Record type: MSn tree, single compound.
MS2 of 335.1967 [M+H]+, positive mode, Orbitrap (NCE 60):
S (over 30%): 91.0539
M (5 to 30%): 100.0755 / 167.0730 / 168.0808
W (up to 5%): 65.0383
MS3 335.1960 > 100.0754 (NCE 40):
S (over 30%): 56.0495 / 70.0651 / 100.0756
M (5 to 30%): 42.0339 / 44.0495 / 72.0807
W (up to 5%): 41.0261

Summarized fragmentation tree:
C18H27N2O4+ -(C13H17NO3)-> C5H10NO+
Formula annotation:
C18H26N2O4
Write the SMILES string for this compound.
O=C(OCc1ccccc1)N1CCCC(O)(CN2CCOCC2)C1
